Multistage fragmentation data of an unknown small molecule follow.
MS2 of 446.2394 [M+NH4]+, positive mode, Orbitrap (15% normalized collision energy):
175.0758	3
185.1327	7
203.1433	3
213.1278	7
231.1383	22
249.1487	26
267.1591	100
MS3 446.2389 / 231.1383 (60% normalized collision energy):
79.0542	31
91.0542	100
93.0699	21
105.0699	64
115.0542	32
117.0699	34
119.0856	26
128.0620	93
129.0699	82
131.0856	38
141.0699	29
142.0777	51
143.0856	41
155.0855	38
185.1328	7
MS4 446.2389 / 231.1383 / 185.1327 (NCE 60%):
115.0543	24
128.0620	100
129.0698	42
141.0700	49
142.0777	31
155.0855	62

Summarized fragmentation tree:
C21H36NO9+, minus C6H17NO7 gives C15H19O2+, minus CH2O2 gives C14H17+
Q: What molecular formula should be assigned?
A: C21H32O9
Q: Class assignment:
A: Terpene lactones
Q: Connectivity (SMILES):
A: OC1C(OCCCC(C)C2=C(C)CC3OC(=O)C(=C)C3C2O)OC(CO)C(O)C1O
